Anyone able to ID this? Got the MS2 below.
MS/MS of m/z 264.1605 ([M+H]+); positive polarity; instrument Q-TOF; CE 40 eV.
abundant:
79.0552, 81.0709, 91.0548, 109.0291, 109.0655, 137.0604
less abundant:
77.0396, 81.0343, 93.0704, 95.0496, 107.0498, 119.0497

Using [M+H]+, the arithmetic 264.1605 - 1.0073 gives 263.1532 Da for M.
With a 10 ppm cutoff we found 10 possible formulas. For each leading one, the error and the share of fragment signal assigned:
C15H21NO3 +4.1 ppm, 100%
C10H22ClN5O +7.4 ppm, 48%
C10H19F2N5O -9.7 ppm, 40%
C15H21NO3 was retained as the molecular formula: +4.1 ppm, RDBE 6, best fragment agreement.
Fragment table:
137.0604 C8H9O2+, loss of C7H13NO
119.0497 C8H7O+, loss of C7H15NO2
109.0655 C7H9O+, loss of C8H13NO2
109.0291 C6H5O2+, loss of C9H17NO
95.0496 C6H7O+, loss of C9H15NO2
91.0548 C7H7+, loss of C8H15NO3
81.0709 C6H9+, loss of C9H13NO3
79.0552 C6H7+, loss of C9H15NO3
77.0396 C6H5+, loss of C9H17NO3
Cleaved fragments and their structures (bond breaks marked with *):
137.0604 *C(=O)c1occc1C(C)C
109.0655 *c1occc1C(C)C
Confirmed: C1C(C2CC2)OCCN1C(=O)c1occc1C(C)C (C15H21NO3).
